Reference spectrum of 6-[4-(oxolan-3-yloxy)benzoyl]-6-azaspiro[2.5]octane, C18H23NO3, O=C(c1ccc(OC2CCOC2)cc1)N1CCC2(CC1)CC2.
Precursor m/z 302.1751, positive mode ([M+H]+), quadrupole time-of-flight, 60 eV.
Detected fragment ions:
<peaks>
mass=65.039;height=5.3
mass=93.034;height=45.9
mass=121.029;height=100.0
</peaks>
